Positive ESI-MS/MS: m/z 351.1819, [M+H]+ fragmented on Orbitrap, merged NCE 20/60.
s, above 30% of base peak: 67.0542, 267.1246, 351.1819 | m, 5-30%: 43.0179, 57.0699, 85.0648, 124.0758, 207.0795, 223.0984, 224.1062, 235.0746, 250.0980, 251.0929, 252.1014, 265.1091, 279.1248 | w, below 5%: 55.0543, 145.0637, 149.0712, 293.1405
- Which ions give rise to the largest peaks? 279.1248 C16H15N4O+; 267.1246 C15H15N4O+; 250.0980 C15H12N3O+; 124.0758 C7H10NO+; 85.0648 C5H9O+; 67.0542 C5H7+; 57.0699 C4H9+; 43.0179 C2H3O+
- Assign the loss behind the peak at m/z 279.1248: C4H8O
- Which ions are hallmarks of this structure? 57.0699 = butyl cation
- Determine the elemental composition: C20H22N4O2
- Rings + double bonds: 12
- Output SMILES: COc1cccc(Nc2nc(NCC3CCCO3)c3ccccc3n2)c1
